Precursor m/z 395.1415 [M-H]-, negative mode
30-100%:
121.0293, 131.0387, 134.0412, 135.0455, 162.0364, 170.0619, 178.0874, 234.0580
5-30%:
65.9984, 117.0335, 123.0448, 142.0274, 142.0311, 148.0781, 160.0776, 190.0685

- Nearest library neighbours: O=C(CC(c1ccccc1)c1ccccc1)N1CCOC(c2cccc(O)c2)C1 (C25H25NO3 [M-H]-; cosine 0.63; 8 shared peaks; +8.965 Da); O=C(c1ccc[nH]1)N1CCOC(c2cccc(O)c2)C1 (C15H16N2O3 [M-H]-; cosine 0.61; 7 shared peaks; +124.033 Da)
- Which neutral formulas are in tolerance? C22H21FN2O4 (+0.6 ppm), C18H26ClN4O2P (+1.5 ppm), C11H23F3N4O8 (+5.0 ppm); 137 CHNOPSFCl formulas within 10 ppm
- Which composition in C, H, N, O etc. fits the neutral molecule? C22H21FN2O4
- Top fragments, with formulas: 162.0364 C9H5FNO-, 135.0455 C8H7O2-, 121.0293 C7H5O2-
- Annotated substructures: amide; phenol; benzene ring; morpholine; aryl fluoride
- Please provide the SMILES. O=C(CCc1ncc(-c2ccccc2F)o1)N1CCOC(c2cccc(O)c2)C1
- MS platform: Bruker timsTOF Pro 2
- Which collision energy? 40 eV
- CCS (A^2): 195.9
